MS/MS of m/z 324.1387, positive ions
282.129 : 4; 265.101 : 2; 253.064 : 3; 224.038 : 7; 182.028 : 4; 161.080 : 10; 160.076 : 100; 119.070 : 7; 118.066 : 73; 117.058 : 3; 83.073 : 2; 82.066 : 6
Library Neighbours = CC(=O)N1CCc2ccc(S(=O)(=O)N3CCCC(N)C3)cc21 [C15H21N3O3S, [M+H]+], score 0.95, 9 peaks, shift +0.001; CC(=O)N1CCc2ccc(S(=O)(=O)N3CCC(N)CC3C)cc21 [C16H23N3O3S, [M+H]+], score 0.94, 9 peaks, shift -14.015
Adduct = [M+H]+
Candidate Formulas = C13H26NO4PS (-1.8 ppm), C13H15F2N7O (+2.5 ppm), C15H21N3O3S (+3.3 ppm), C7H17F4N7O3 (-4.6 ppm), C15H21F4NS (-5.1 ppm); 41 CHNOPSFCl formulas within 10 ppm
Formula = C15H21N3O3S
Fragments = 224.038 C10H10NO3S+; 160.076 C10H10NO+; 118.066 C8H8N+
Smiles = CC(=O)N1CCc2ccc(S(=O)(=O)N3CCC(CN)C3)cc21
Instrument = Bruker timsTOF Pro 2
Collision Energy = 40 eV
Ccs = 172.6
